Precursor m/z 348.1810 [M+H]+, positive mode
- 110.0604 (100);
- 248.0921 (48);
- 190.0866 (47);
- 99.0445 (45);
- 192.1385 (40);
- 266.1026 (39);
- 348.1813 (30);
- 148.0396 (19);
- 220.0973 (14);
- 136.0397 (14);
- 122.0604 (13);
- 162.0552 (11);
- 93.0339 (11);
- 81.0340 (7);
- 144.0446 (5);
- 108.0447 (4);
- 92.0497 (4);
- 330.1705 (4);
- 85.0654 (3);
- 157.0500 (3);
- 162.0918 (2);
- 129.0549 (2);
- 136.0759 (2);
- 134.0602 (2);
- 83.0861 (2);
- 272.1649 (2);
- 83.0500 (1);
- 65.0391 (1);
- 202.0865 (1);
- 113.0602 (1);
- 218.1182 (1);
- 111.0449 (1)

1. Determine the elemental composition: C19H25NO5
2. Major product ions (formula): 266.1026 C13H16NO5+; 248.0921 C13H14NO4+; 220.0973 C12H14NO3+; 192.1385 C12H18NO+; 190.0866 C11H12NO2+; 148.0396 C8H6NO2+; 110.0604 C6H8NO+; 99.0445 C5H7O2+
3. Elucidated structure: C1CC(C(=O)O)(C(=O)Nc2cccc(OC3CCCCC3)c2)CCO1
4. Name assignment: 4-{[3-(cyclohexyloxy)phenyl]carbamoyl}oxane-4-carboxylic acid
5. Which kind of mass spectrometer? Bruker timsTOF Pro 2
6. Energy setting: 20/40/60 eV combined
7. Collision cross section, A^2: 192.2
